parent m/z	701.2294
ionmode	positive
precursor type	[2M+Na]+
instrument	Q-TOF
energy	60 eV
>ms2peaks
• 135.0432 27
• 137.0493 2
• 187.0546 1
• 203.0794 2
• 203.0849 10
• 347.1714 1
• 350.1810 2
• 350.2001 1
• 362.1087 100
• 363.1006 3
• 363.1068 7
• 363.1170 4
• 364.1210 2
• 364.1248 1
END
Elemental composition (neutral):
C16H16F3N3O2
What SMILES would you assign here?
Cc1ccc2ncc(C(=O)N(CC(F)(F)F)C3CCC3)c(=O)n2c1
